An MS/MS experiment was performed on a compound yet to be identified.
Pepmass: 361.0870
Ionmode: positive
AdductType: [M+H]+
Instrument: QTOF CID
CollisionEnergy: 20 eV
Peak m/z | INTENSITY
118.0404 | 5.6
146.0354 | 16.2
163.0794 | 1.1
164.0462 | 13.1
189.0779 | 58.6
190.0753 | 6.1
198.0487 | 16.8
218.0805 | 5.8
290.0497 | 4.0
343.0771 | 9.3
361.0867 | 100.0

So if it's [M+H]+, the molecule itself is 361.0870 - 1.0073 = 360.0797 Da.
Of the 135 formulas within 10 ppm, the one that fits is C17H14ClFN4O2 (+2.2 ppm, RDBE 12).
Proposed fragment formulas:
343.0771 C17H13ClFN4O+, loss of water (H2O)
218.0805 C10H10N4O2+, loss of C7H5ClF
198.0487 C10H10ClFN+, loss of C7H5N3O2
146.0354 C7H4N3O+, loss of C10H11ClFNO
118.0404 C6H4N3+, loss of C11H11ClFNO2
Substructure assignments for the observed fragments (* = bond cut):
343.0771 *CCN(CC(*)c1ccc(F)cc1Cl)C(=O)c1ccc2nc[nH]c2n1
218.0805 *CN(CCO*)C(=O)c1ccc2nc[nH]c2n1
146.0354 *C(=O)c1ccc2nc[nH]c2n1
118.0404 *c1ccc2nc[nH]c2n1
Spectrum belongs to 2-(2-chloro-4-fluorophenyl)-4-{3H-imidazo[4,5-b]pyridine-5-carbonyl}morpholine (C17H14ClFN4O2); structure given as O=C(c1ccc2nc[nH]c2n1)N1CCOC(c2ccc(F)cc2Cl)C1.
